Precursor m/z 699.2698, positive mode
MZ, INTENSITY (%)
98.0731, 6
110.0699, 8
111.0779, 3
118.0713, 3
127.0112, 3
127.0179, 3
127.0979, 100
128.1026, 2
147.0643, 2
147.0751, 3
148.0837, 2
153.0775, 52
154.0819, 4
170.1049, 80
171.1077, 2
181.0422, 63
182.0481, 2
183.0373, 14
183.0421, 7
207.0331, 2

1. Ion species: [2M+H]+
2. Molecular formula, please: C16H20ClN5O2
3. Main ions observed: 170.1049 C6H12N5O+, 153.0775 C6H9N4O+, 127.0979 C5H11N4+
4. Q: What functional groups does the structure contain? urea, benzene ring, aryl chloride
5. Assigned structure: CCn1cnnc1CNC(=O)NC1CCCOc2cc(Cl)ccc21
6. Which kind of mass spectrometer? Bruker timsTOF Pro 2
7. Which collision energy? 60 eV
8. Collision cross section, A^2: 246.2
